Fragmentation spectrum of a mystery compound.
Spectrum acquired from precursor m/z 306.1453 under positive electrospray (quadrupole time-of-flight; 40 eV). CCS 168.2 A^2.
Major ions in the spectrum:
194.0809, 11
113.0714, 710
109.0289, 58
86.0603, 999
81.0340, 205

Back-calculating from [M+H]+, 306.1453 - 1.0073 yields a neutral mass of 305.1380 Da.
Accurate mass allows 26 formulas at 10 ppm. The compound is C15H19N3O4 (+1.5 ppm, 8 rings plus double bonds).
MS2 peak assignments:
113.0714 C5H9N2O+, loss of C10H11NO3
109.0289 C6H5O2+, loss of C9H15N3O2
86.0603 C4H8NO+, loss of C11H12N2O3
81.0340 C5H5O+, loss of C10H15N3O3
Bond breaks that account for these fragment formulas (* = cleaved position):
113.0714 *c1nnc(C(C)C)o1
109.0289 *C(=O)Cc1ccoc1
86.0603 *C1COCCN1*
81.0340 *Cc1ccoc1
Result: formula C15H19N3O4, SMILES C1OCCN(C(=O)Cc2ccoc2)C1c1nnc(C(C)C)o1
